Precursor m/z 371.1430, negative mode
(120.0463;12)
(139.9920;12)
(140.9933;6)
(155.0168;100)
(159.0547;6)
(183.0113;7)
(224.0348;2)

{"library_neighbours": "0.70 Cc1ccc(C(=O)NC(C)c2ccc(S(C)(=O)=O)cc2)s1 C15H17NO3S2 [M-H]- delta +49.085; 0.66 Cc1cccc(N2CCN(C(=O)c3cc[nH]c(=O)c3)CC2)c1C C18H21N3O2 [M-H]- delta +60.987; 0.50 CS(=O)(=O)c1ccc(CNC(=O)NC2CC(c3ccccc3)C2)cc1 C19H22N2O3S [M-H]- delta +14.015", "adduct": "[M-H]-", "formula": "C20H24N2O3S", "fragments": "159.0547 C9H7N2O-; 155.0168 C7H7O2S-; 139.9920 C6H4O2S-; 120.0463 C7H6NO-", "smiles": "CC(NC(=O)NCC1(c2ccccc2)CC1)c1ccc(S(C)(=O)=O)cc1", "instrument": "Bruker timsTOF Pro 2", "collision_energy": "40 eV", "ccs": "194.5"}
